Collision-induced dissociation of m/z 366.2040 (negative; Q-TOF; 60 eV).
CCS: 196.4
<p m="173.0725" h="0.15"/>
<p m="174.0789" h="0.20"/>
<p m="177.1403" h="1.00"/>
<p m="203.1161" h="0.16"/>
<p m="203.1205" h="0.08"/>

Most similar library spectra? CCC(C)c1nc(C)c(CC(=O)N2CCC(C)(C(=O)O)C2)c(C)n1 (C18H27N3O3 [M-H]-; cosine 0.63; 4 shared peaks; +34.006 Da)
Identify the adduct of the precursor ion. [M+HCOO]-
Best-fit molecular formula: C17H27N3O3
Label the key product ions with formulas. 203.1205 C12H15N2O-, 177.1403 C11H17N2-, 173.0725 C10H9N2O-
Interpret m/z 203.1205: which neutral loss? C6H13NO4
Can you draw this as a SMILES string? CCC(C)c1nc(C)c(CC(=O)N2CC(O)CC2CO)c(C)n1
